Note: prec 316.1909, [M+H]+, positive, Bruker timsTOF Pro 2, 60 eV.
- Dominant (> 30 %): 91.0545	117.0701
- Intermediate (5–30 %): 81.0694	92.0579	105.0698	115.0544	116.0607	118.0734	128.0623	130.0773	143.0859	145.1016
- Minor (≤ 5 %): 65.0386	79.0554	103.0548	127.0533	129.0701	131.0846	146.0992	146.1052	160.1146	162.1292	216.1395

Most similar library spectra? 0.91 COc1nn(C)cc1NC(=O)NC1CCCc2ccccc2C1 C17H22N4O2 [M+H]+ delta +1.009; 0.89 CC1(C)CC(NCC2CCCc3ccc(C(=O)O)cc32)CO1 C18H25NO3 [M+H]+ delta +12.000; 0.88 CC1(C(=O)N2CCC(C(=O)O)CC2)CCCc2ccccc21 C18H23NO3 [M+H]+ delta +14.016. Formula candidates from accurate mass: C11H27ClFN5O2 (-0.3 ppm), C19H25NO3 (+0.6 ppm), C17H27F2NS (+1.3 ppm), C14H26ClN5O (+3.3 ppm), C14H25F4NO2 (+4.7 ppm); 18 CHNOPSFCl formulas within 10 ppm. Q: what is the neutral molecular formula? C19H25NO3. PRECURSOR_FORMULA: C19H26NO3+. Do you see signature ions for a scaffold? 91.0545 = benzyl/tropylium. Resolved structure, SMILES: O=C(O)C1CCC(C(=O)N2CCC(Cc3ccccc3)C2)CC1.
